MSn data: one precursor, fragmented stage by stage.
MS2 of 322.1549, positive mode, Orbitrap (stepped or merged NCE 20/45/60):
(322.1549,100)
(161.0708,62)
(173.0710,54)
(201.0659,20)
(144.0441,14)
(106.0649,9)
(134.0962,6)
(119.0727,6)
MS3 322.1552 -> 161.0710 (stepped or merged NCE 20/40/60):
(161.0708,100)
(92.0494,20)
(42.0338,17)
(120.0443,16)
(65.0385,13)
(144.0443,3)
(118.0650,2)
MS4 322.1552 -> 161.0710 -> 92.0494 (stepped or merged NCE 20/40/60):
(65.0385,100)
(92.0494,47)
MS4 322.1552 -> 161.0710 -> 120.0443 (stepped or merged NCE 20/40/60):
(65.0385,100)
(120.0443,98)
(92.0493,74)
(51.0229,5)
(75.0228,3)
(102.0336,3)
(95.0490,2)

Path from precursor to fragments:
C19H20N3O2+ -(C10H11NO)-> C9H9N2O+ -(C3H3NO)-> C6H6N+
C19H20N3O2+ -(C10H11NO)-> C9H9N2O+ -(C2H3N)-> C7H6NO+
Q: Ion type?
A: [M+H]+
Q: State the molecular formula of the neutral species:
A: C19H19N3O2
Q: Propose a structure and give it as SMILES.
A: CCc1ccccc1NC(=O)COc1nc(C)nc2ccccc12
